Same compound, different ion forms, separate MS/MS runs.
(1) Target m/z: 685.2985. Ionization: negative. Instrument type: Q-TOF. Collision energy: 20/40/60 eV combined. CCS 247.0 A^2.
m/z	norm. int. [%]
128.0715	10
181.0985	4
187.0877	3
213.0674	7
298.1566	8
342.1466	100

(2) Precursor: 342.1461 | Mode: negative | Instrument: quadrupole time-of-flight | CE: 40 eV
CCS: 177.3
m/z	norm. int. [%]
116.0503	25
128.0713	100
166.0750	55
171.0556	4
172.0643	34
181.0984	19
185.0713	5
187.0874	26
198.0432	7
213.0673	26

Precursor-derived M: 343.1529 from 685.2985 as [2M-H]-; 343.1534 from 342.1461 as [M-H]-.
Question: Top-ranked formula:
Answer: C18H21N3O4
Question: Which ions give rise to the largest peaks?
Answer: from the [2M-H]- precursor, 342.1466 C18H20N3O4-, 298.1566 C17H20N3O2-, 213.0674 C12H9N2O2-, 181.0985 C9H13N2O2-, 128.0715 C6H10NO2-
Question: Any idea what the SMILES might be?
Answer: CN(CC(=O)N1CCCC(C(=O)O)C1)C(=O)c1cccc(CC#N)c1
